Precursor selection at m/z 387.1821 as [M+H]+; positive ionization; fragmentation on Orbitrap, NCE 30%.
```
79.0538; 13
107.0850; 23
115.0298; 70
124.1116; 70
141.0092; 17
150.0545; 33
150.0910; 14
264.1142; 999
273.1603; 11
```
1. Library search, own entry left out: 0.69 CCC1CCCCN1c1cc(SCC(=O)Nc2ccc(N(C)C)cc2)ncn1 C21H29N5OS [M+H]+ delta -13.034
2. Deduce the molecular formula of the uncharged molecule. C20H23FN4O3
3. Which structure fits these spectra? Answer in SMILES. COc1cccc(NC(=O)N2CC3CCCC3(COc3ncc(F)cn3)C2)c1
